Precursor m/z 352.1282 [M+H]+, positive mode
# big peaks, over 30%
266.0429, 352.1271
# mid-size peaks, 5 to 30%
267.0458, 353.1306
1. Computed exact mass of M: 351.1195
2. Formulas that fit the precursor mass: C8H18F4N7O2P (+3.8 ppm), C17H16F3N3O2 (+4.2 ppm), C13H23Cl2N5O2 (-5.6 ppm), C17H22NO5P (-7.5 ppm), C9H24ClFN5O4P (-8.3 ppm); 79 CHNOPSFCl formulas within 10 ppm
3. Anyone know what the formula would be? C17H16F3N3O2
4. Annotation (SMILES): NC1CCN(C(=O)c2ccc(Oc3ccc(C(F)(F)F)cn3)cc2)C1
5. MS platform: Bruker timsTOF Pro 2
6. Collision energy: 20 eV
